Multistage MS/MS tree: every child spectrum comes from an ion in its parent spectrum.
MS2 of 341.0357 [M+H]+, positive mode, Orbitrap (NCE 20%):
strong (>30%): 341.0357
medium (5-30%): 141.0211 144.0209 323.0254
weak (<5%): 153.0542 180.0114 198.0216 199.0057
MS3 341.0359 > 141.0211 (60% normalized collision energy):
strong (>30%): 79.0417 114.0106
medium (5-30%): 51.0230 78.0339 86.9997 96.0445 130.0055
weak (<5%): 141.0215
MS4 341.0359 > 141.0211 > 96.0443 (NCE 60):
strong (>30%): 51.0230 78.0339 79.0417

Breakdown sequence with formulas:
C14H14ClN2O4S+ -(C8H8O4S)-> C6H6ClN2+
- Molecular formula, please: C14H13ClN2O4S
- Translate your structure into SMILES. Cc1cc(S(=O)(=O)NCc2cc(Cl)ccn2)ccc1C(=O)O
- Compound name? 4-{[(4-chloropyridin-2-yl)methyl]sulfamoyl}-2-methylbenzoic acid
